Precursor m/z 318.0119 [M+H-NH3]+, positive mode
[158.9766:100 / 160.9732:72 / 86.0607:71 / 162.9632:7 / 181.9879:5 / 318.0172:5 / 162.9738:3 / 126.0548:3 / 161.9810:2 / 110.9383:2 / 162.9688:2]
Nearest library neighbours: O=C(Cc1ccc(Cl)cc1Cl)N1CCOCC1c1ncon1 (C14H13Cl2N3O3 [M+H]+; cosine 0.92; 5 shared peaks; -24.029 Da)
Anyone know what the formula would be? C13H16Cl2N2O2S
Peak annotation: 158.9766 C7H5Cl2+, 86.0607 C4H8NO+
Give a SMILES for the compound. NC(=O)CCCNC(=O)CSCc1ccc(Cl)cc1Cl
Instrument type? Bruker timsTOF Pro 2
CE: 20 eV
CCS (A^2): 159.0
